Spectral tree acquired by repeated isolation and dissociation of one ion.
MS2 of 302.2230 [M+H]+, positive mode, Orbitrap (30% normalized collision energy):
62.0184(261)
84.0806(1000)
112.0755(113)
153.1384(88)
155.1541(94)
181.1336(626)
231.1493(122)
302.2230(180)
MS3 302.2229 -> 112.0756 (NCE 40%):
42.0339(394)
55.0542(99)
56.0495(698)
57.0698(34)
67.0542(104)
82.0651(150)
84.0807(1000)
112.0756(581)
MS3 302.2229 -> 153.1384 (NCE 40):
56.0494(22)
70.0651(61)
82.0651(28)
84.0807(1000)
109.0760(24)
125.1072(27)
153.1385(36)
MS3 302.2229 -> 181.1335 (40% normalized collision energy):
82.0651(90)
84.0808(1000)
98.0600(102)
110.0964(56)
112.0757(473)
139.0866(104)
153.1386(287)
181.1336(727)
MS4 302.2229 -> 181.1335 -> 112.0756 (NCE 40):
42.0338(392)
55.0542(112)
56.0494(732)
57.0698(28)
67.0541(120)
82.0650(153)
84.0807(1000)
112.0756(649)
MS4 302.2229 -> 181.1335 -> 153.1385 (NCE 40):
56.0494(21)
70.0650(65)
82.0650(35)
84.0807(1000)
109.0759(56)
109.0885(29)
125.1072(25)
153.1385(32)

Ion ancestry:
C18H28N3O+ -(C12H18N2)-> C6H10NO+
C18H28N3O+ -(C9H11NO)-> C9H17N2+
C18H28N3O+ -(C8H11N)-> C10H17N2O+ -(C4H7N)-> C6H10NO+
C18H28N3O+ -(C8H11N)-> C10H17N2O+ -(CO)-> C9H17N2+
- Which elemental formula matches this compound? C18H27N3O
- SMILES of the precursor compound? Cc1ccc(C)c(NC(=O)N2CCCC(N3CCCC3)C2)c1
